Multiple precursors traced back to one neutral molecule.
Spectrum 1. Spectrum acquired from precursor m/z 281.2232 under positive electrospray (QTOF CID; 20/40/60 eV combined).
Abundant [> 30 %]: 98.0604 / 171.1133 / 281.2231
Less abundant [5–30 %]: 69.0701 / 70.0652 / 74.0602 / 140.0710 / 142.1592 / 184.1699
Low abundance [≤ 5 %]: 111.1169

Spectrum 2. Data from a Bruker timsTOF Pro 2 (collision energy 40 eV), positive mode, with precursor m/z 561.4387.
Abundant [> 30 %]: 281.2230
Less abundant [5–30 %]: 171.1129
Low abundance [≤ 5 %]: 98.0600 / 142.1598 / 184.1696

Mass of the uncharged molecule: 280.2159 from 281.2232 as [M+H]+, 280.2157 from 561.4387 as [2M+H]+.
FORMULA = C16H28N2O2
FRAGMENTS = from the [2M+H]+ precursor, 281.2230 C16H29N2O2+, 171.1129 C8H15N2O2+
SMILES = C1CCC(=O)NC1CC(=O)N(C)C1CCC(C)(C)CC1
